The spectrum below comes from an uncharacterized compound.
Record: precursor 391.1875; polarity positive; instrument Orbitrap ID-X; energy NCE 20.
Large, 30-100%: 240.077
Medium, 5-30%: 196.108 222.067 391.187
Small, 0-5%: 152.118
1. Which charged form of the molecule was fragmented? [M+H]+
2. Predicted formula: C21H22N6O2
3. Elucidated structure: O=C(c1cnn2c(-c3ccccc3)ccnc12)N1CCC(N2CCNC2=O)CC1
